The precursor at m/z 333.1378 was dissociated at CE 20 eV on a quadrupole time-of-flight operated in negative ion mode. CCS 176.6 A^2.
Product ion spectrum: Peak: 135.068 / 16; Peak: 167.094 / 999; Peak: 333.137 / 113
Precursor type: [M-H]-
Deduce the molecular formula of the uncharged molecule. C16H19FN4O3
For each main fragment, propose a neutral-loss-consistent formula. 167.094 C7H11N4O-
Connectivity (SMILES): COc1ccc(F)cc1CC(=O)N1CC(OC)CC1c1ncn[nH]1
